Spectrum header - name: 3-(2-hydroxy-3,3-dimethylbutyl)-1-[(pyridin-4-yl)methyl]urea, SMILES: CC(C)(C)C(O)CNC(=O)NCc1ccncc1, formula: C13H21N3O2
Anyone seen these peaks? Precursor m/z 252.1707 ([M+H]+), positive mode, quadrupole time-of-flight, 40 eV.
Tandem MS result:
[(135.0559 1.000) = C7H7N2O+, (107.0609 0.188) = C6H7N2+, (93.0576 0.253) = C6H7N+, (92.0495 0.038) = C6H6N+, (80.0494 0.156) = C5H6N+]
Ion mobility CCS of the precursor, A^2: 169.1
